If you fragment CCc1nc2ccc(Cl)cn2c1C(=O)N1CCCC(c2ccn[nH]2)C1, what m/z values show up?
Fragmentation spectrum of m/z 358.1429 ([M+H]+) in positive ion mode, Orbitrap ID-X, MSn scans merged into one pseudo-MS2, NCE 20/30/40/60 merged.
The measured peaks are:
81.045(19) C4H5N2+,130.005(41),133.076(17) C8H9N2+,135.092(12) C8H11N2+,161.071(19) C9H9N2O+,165.021(9) C8H6ClN2+,166.029(19),178.098(100) C9H12N3O+,179.037(61) C9H8ClN2+,181.053(59) C9H10ClN2+,207.032(73) C10H8ClN2O+,358.143(46) C18H21ClN5O+
